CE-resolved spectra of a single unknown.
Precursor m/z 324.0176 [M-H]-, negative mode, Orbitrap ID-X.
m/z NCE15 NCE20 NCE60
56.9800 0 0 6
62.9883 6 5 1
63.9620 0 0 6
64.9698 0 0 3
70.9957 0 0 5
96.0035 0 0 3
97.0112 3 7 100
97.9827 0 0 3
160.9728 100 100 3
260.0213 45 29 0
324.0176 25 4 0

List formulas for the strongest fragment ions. 260.0213 C10H11FNO2S2-, 97.0112 C5H5S-. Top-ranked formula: C11H13F2NO4S2. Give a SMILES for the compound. s1ccc(C)c1S(=O)(=O)N1CCC(C(=O)O)C(F)(F)C1.
